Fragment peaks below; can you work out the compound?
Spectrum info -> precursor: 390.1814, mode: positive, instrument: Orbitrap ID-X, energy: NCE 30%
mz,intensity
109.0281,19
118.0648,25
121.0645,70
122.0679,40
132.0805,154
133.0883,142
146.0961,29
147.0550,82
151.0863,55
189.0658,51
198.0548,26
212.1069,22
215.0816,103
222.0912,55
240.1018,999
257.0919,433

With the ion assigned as [M+H]+, the free molecule has mass 390.1814 - 1.0073 = 389.1741.
Filtering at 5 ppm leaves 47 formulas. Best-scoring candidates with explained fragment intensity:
C23H23N3O3 +0.5 ppm, 98%
C16H23N9OS -1.3 ppm, 97%
C20H24FN3O4 -2.5 ppm, 98%
C18H24ClN7O +2.7 ppm, 98%
C17H24N7O2P +3.1 ppm, 98%
Candidate C23H23N3O3 preferred (+0.5 ppm, RDBE 14); candidates such as C20H24FN3O4 achieve the same coverage only with more heteroatom kinds.
Reading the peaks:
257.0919 C14H13N2O3+, loss of C9H11N
240.1018 C15H14NO2+, loss of C8H10N2O
215.0816 C12H11N2O2+, loss of C11H13NO
133.0883 C9H11N+, loss of C14H13N2O3
132.0805 C9H10N+, loss of C14H14N2O3
Rough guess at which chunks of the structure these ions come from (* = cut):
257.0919 *Cc1occc1C(=O)Nc1ccc(NC(C)=O)cc1
240.1018 *C(=O)c1ccoc1CN1c2ccccc2CC1C
215.0816 *Cc1occc1C(=O)Nc1ccc(N*)cc1
133.0883 *N1c2ccccc2CC1C
We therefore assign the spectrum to C1c2ccccc2N(Cc2occc2C(=O)Nc2ccc(NC(C)=O)cc2)C1C, a compound of formula C23H23N3O3.
